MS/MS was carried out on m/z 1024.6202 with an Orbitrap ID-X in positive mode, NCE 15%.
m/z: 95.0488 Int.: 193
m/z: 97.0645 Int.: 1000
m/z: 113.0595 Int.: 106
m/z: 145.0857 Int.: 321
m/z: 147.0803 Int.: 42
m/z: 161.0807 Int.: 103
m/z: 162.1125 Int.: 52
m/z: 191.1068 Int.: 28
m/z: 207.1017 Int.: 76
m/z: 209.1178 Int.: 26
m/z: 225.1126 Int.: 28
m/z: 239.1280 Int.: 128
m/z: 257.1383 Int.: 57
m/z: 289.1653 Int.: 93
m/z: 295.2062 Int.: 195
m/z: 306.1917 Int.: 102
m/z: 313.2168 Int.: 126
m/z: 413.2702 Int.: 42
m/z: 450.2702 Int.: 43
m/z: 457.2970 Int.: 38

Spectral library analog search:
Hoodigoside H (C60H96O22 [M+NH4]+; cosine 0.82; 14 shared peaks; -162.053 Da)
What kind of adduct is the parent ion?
[M+NH4]+
Neutral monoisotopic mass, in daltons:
1006.5865
Give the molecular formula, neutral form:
C54H86O17
Elemental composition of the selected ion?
C54H90NO17+
double_bond_equivalents:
12
SMILES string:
CC=C(C)C(=O)OC1CC2C(CC=C3CC(OC4CC(OC)C(OC5CC(OC)C(OC6CC(OC)C(OC7CC(OC)C(O)C(C)O7)C(C)O6)C(C)O5)C(C)O4)CCC32C)C2(O)CCC(C(C)=O)C12C
Known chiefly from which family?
Apocynaceae
